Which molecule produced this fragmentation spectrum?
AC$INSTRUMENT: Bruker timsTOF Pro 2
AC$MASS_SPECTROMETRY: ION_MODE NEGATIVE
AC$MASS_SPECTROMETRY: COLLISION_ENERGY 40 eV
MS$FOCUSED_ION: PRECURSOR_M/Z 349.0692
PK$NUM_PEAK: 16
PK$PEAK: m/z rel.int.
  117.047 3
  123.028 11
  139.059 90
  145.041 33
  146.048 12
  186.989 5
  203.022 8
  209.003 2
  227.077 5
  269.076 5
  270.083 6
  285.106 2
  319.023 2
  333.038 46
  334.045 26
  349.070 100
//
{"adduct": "[M-H]-", "formula": "C16H18N2O3S2", "smiles": "CC(C)(C)c1ccc(S(=O)(=O)Nc2cccc3c2C(=O)NC3)s1"}
